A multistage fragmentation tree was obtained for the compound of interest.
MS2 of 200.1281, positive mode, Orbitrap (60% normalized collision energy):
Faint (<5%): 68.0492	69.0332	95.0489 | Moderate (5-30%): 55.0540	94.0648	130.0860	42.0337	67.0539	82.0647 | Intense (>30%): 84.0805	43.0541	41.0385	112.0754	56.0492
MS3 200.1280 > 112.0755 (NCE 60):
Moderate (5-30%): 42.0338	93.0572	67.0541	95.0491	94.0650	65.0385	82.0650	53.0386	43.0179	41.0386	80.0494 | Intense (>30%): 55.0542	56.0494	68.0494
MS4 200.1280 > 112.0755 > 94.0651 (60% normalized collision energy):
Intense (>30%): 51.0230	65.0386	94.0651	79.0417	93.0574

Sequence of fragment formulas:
C10H18NO3+ -(C4H8O2)-> C6H10NO+ -(H2O)-> C6H8N+
- So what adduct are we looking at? [M+H]+
- Determine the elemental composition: C10H17NO3
- Structure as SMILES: CC(C)C(=O)N1CCC(C(=O)O)CC1
